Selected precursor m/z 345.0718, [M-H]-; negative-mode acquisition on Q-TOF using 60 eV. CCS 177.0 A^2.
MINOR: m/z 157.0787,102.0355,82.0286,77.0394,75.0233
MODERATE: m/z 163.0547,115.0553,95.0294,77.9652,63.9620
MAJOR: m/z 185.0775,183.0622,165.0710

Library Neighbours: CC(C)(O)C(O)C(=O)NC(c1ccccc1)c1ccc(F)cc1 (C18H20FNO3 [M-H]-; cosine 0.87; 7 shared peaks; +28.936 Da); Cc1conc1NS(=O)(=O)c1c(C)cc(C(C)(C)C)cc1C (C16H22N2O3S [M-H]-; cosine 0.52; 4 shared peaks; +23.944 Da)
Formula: C17H15FN2O3S
Smiles: O=S(=O)(Cc1ccon1)NC(c1ccccc1)c1cccc(F)c1
